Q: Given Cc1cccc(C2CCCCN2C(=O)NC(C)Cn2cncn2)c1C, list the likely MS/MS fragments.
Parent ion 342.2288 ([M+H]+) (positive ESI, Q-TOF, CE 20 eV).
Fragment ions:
Tall, over 30%: 273.197 127.099
Medium, 5 to 30%: 133.065 342.230 190.160 216.139
Short, up to 5%: 173.133 153.078
